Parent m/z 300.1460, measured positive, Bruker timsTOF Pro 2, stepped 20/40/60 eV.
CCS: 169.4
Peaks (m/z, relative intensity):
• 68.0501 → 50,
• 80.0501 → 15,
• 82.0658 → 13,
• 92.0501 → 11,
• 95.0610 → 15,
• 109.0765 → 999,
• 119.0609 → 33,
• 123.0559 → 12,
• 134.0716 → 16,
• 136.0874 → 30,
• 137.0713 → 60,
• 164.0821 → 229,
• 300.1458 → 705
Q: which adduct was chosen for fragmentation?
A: [M+H]+
Q: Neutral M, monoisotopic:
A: 299.1382
Q: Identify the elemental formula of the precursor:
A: C15H18N5O2+
Q: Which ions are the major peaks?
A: 164.0821 C8H10N3O+; 137.0713 C7H9N2O+; 119.0609 C7H7N2+; 109.0765 C6H9N2+
Q: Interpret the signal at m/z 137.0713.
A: C7H9N2O+
Q: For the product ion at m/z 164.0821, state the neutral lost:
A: C7H8N2O
Q: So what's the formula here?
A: C15H17N5O2
Q: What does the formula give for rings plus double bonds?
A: 10
Q: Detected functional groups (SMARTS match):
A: amide; furan; pyrazole
Q: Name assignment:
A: 2-(1,3-dimethyl-1H-pyrazol-4-yl)-N-[3-(furan-2-yl)-1-methyl-1H-pyrazol-4-yl]acetamide
Q: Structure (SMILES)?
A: Cc1nn(C)cc1CC(=O)Nc1cn(C)nc1-c1ccco1
